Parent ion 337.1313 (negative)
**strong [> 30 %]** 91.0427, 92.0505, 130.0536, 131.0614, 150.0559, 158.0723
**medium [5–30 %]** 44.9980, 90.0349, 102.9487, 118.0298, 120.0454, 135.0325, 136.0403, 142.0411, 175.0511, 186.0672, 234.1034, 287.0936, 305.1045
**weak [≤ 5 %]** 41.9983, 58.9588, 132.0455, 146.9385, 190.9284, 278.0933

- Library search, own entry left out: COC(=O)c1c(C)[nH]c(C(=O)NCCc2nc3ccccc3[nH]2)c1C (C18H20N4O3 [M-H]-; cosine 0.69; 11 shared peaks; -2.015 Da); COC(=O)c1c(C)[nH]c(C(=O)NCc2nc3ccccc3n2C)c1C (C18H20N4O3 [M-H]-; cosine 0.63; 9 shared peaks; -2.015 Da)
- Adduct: [M-H]-
- What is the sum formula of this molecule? C18H18N4O3
- Proposed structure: c12ccccc1ncn2CNCC(=O)Nc1ccccc1C(=O)OC
- Instrument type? Orbitrap ID-X, MSn scans merged into one pseudo-MS2
- CE: NCE 15/20/40/60 merged
